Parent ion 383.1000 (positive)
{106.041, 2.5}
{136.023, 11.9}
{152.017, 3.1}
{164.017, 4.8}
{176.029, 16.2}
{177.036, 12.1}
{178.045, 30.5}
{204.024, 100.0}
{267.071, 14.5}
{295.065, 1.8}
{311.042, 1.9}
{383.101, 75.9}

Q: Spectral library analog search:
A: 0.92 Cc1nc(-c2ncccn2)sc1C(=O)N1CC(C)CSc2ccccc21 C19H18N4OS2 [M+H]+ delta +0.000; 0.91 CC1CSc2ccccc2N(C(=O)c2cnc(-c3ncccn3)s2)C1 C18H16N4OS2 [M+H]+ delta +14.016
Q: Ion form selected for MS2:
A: [M+H]+
Q: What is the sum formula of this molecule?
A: C19H18N4OS2
Q: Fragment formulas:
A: 267.071 C14H11N4S+; 204.024 C9H6N3OS+; 177.036 C10H9OS+; 176.029 C8H6N3S+; 164.017 C8H6NOS+; 152.017 C7H6NOS+; 136.023 C7H6NS+
Q: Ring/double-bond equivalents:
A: 13
Q: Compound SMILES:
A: Cc1nc(-c2ncccn2)sc1C(=O)N1CCC(C)Sc2ccccc21
Q: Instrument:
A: Bruker timsTOF Pro 2
Q: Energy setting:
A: 40 eV
Q: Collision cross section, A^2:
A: 185.5
